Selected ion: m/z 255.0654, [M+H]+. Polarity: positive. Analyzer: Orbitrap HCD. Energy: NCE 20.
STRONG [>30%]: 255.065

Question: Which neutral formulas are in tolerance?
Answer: C7H12ClFN4O3 (-0.3 ppm), C15H10O4 (+0.8 ppm), C7H11F5O4 (+1.5 ppm), C13H12F2OS (+1.7 ppm), C9H11N4O3P (+4.9 ppm); 15 CHNOPSFCl formulas within 5 ppm
Question: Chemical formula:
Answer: C15H10O4
